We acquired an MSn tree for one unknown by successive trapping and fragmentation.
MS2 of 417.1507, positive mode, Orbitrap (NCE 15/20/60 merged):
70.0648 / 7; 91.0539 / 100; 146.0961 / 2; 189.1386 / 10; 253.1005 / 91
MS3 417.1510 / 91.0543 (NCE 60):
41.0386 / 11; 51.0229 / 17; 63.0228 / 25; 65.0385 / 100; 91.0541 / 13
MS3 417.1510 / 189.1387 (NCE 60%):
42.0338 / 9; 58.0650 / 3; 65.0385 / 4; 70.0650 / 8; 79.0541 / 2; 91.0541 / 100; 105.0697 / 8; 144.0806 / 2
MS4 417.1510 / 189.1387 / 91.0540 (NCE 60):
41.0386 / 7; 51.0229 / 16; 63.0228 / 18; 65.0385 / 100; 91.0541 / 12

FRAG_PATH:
C19H22FN6O2S+, minus C12H15FN6O2S gives C7H7+
{"adduct": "[M+H]+", "formula": "C19H21FN6O2S", "smiles": "O=S(=O)(Cc1ccccc1)N1CCN(Cc2nnnn2-c2cccc(F)c2)CC1"}
